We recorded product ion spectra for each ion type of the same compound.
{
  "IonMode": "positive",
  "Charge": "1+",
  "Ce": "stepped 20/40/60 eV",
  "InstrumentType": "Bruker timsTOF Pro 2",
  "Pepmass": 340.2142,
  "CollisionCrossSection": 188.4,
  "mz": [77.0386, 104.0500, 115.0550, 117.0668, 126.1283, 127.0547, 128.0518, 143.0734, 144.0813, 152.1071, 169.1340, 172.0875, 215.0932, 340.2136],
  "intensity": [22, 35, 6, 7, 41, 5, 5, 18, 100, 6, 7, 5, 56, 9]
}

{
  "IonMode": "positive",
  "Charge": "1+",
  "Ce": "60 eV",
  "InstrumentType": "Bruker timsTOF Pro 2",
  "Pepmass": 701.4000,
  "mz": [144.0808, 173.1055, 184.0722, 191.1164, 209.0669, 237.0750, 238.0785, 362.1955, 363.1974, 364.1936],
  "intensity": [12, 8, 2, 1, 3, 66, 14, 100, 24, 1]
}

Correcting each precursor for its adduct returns 339.2069 from 340.2142 as [M+H]+; 339.2054 from 701.4000 as [2M+Na]+.
1. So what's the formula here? C19H25N5O
2. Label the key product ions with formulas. from the [2M+Na]+ precursor, 362.1955 C19H25N5NaO+; 237.0750 C11H10N4NaO+; 173.1055 C9H14N2Na+
3. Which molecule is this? 3,3-bis(cyclopropylmethyl)-1-[1-(1-phenyl-1H-1,2,3-triazol-4-yl)ethyl]urea
4. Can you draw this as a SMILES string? CC(NC(=O)N(CC1CC1)CC1CC1)c1cn(-c2ccccc2)nn1
